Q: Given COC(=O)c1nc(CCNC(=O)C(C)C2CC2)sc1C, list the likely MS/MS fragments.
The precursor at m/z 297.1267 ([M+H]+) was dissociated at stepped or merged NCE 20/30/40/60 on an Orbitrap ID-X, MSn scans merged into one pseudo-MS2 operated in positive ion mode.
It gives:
{"msms": {"44.979": 39, "70.995": 59, "80.049": [3, "C5H6N+"], "83.966": 8, "98.006": [6, "C4H4NS+"], "98.990": 26, "114.001": [3, "C4H4NOS+"], "124.022": [4, "C6H6NS+"], "140.016": [3, "C6H6NOS+"], "152.016": [12, "C7H6NOS+"], "152.028": 5, "158.027": [8, "C6H8NO2S+"], "170.027": [100, "C7H8NO2S+"], "184.043": [18, "C8H10NO2S+"], "187.054": [19, "C7H11N2O2S+"], "195.022": [5, "C8H7N2O2S+"], "213.033": [89, "C8H9N2O3S+"], "227.049": [3, "C9H11N2O3S+"]}}
